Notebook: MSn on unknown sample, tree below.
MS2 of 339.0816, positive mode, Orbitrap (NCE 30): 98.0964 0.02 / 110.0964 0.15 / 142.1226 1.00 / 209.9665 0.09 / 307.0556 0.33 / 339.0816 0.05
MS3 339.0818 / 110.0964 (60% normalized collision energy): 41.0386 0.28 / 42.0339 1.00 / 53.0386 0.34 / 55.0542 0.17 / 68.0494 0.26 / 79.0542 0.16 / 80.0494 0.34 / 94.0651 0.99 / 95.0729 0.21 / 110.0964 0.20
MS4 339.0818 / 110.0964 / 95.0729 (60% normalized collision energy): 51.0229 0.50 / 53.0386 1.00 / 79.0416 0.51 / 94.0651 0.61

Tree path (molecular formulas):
C14H20BrN4O+, minus C7H8BrN3O gives C7H12N+, minus CH3 gives C6H9N+
{"adduct": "[M+H]+", "formula": "C14H19BrN4O", "smiles": "COCC1(CNc2ncc(Br)cc2C#N)CCNCC1"}
